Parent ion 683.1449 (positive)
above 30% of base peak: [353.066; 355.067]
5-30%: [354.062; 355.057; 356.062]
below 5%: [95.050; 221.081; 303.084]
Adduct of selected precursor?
[2M+Na]+
MolecularFormula:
C17H15ClN2O3
Structure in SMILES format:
c1cc(C(=O)NC2CC2c2ccc3c(c2)OCCO3)c(Cl)cn1
MS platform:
Bruker timsTOF Pro 2
Which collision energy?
40 eV
CCS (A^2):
244.1
